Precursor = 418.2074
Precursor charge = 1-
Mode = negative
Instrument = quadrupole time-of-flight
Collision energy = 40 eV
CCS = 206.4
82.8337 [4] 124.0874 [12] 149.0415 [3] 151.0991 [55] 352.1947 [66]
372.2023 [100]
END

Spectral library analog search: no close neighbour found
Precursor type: [M+HCOO]-
Formulas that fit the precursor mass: C17H26F3N5O (+0.7 ppm), C19H35NO2S2 (-4.6 ppm), C17H32ClN5S (+6.7 ppm), C16H34Cl2FN3O (+7.8 ppm), C14H30ClF2N5O2 (+9.6 ppm); 43 CHNOPSFCl formulas within 10 ppm
Chemical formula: C17H26F3N5O
MS2 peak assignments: 372.2023 C17H25F3N5O-; 352.1947 C17H24F2N5O-; 151.0991 C7H11N4-; 124.0874 C6H10N3-
Neutral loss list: CH2O2 (formic acid from the adduct) to 372.2023
Give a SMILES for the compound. CN(C)c1ncc(CNC(=O)N2CCC(C(F)(F)F)C3(CCC3)C2)n1C
